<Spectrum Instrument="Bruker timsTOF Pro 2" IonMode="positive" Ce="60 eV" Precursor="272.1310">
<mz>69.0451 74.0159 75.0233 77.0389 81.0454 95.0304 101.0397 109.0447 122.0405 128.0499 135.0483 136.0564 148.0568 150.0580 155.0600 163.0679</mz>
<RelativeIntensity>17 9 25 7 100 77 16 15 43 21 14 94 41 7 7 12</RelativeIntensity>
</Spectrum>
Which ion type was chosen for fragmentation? [M+H]+
Monoisotopic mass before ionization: 271.1233
Best-matching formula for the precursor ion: C14H15FN5+
Major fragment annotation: 95.0304 C6H4F+, 81.0454 C4H5N2+, 75.0233 C6H3+
Fragment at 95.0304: C6H4F+
Neutral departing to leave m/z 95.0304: C8H11N5
Which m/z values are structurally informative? 109.0447 = fluorobenzyl, 77.0389 = phenyl
Predicted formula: C14H14FN5
What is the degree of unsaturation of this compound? 10
What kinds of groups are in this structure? aniline nitrogen; benzene ring; imidazole; pyrazole; aryl fluoride
Putative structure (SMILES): Cc1c(NCc2ncc[nH]2)cnn1-c1ccccc1F
Substance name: 1-(2-fluorophenyl)-N-[(1H-imidazol-2-yl)methyl]-5-methyl-1H-pyrazol-4-amine
